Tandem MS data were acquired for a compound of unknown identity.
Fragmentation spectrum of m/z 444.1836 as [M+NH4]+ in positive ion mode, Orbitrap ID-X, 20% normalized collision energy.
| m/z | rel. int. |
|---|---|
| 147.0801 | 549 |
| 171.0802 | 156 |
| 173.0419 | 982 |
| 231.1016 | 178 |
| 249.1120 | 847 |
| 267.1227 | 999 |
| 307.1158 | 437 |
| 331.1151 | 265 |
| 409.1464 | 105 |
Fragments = 331.1151 C22H19OS+, 307.1158 C20H19OS+, 267.1227 C14H19O5+, 249.1120 C14H17O4+, 231.1016 C14H15O3+, 173.0419 C11H9S+, 171.0802 C12H11O+, 147.0801 C10H11O+
Formula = C24H26O5S
Rdbe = 12
Smiles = Cc1ccc(C2OC(CO)C(O)C(O)C2O)cc1Cc1ccc(-c2ccccc2)s1
